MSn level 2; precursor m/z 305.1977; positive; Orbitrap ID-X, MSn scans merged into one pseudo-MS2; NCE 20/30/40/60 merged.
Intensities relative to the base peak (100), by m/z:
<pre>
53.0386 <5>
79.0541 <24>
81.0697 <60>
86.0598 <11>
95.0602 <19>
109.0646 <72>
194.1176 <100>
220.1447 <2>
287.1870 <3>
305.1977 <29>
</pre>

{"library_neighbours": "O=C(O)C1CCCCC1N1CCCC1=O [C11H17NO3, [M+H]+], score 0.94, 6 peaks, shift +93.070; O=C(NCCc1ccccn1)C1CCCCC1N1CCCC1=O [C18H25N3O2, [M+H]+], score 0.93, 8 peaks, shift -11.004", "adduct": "[M+H]+", "formula": "C16H24N4O2", "smiles": "Cn1cnc(CNC(=O)C2CCCCC2N2CCCC2=O)c1", "name": "rac-(1R,2S)-N-[(1-methyl-1H-imidazol-4-yl)methyl]-2-(2-oxopyrrolidin-1-yl)cyclohexane-1-carboxamide"}
